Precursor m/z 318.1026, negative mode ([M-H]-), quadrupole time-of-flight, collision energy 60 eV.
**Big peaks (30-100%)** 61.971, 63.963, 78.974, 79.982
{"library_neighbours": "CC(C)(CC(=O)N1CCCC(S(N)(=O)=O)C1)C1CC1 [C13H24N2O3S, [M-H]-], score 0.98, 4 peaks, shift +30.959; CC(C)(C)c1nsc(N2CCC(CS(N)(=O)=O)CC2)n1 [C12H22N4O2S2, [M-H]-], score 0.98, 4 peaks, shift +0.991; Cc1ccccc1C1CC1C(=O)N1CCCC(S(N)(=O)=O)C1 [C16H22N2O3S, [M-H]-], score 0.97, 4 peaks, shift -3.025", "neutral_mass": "319.1103", "formula": "C14H17N5O2S", "fragments": "79.982 H2NO2S-; 78.974 HNO2S-; 61.971 NOS-", "rdbe": "9", "name": "(1-{3-cyanoimidazo[1,2-a]pyridin-2-yl}piperidin-4-yl)methanesulfonamide", "smiles": "n12ccccc1nc(N1CCC(CS(N)(=O)=O)CC1)c2C#N"}
